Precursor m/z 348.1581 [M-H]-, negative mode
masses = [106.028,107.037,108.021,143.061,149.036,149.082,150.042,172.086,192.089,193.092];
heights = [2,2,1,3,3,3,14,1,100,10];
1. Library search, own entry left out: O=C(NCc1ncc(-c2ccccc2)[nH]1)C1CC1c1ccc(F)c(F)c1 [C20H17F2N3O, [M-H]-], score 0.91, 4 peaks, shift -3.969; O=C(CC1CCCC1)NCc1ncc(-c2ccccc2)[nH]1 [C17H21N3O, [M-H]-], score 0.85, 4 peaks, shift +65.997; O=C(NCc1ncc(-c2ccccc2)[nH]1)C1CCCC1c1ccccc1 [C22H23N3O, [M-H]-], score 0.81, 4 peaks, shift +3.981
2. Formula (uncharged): C18H19N7O
3. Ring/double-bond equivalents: 13
4. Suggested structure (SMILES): CC(C)n1cc(C#N)c(NC(=O)NCc2ncc(-c3ccccc3)[nH]2)n1
5. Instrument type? Bruker timsTOF Pro 2
6. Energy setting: 40 eV
7. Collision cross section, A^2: 188.3
